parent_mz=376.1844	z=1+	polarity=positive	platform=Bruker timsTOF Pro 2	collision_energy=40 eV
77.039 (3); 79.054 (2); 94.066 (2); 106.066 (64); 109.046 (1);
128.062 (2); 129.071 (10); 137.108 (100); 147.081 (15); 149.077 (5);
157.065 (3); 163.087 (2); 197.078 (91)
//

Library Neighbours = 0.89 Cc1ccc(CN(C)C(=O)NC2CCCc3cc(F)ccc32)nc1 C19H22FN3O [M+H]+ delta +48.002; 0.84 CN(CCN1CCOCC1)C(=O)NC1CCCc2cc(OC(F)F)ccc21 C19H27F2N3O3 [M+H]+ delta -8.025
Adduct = [M+H]+
Formula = C20H23F2N3O2
Groups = urea; benzene ring; pyridine
Smiles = Cc1ccc(CN(C)C(=O)NC2CCCc3cc(OC(F)F)ccc32)nc1
